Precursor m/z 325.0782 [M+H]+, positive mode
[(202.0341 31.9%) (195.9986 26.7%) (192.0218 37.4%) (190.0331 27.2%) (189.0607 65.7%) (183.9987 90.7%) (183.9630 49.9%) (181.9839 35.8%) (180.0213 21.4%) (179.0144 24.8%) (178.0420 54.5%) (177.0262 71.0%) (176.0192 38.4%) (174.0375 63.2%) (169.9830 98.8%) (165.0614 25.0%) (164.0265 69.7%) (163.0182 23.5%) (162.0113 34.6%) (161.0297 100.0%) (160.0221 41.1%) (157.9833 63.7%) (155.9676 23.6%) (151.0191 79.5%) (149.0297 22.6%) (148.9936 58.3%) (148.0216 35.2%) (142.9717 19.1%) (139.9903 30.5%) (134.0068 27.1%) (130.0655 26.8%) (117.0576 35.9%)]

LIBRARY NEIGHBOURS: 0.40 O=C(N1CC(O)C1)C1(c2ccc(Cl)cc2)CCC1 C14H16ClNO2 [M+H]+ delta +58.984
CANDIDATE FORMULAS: C7H15F3N4O5S (-1.9 ppm), C19H14FO2P (-1.9 ppm), C20H14ClFO (-2.5 ppm), C15H17ClN2O2S (+3.1 ppm), C16H18ClO3P (+8.4 ppm); 95 CHNOPSFCl formulas within 10 ppm
FORMULA: C15H17ClN2O2S
SMILES: CC(=O)N1CC(C(=O)N2CCCSc3ccc(Cl)cc32)C1
INSTRUMENT: Bruker timsTOF Pro 2
COLLISION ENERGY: 60 eV
CCS: 178.7
